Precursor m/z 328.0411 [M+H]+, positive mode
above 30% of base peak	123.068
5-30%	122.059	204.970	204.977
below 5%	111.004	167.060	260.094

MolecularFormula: C14H14ClNO4S. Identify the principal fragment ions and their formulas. 123.068 C7H9NO+. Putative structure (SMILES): COc1ccc(S(=O)(=O)Nc2c(C)cccc2O)cc1Cl. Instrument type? Bruker timsTOF Pro 2. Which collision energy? 20 eV. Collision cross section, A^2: 174.8.
